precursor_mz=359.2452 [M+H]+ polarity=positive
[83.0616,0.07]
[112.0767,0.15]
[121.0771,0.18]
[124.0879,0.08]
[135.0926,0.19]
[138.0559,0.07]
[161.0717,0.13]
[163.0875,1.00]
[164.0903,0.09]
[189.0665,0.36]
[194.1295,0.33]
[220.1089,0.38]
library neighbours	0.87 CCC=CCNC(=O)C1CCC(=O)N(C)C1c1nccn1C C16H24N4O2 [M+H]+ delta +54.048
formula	C20H30N4O2
precursor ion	C20H31N4O2+
fragments	220.1089 C11H14N3O2+; 194.1295 C10H16N3O+; 189.0665 C10H9N2O2+; 163.0875 C9H11N2O+; 161.0717 C9H9N2O+; 135.0926 C8H11N2+; 121.0771 C7H9N2+; 112.0767 C6H10NO+
groups	amide, lactam, imidazole
smiles	CN1C(=O)CCC(C(=O)NCCC2=CCCCCC2)C1c1nccn1C
instrument	Bruker timsTOF Pro 2
collision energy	40 eV
ccs	191.6
